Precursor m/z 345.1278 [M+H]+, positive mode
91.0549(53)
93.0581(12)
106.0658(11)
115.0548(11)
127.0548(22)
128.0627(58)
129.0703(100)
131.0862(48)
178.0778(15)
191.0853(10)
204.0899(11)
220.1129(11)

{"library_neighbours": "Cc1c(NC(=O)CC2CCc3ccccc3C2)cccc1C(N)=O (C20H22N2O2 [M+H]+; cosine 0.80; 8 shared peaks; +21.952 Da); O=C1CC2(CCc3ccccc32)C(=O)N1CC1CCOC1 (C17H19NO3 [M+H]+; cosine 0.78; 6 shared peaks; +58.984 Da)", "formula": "C18H20N2O3S", "smiles": "NS(=O)(=O)Cc1cccc(NC(=O)C2CCCc3ccccc32)c1", "instrument": "Bruker timsTOF Pro 2", "collision_energy": "60 eV", "ccs": "181.3"}
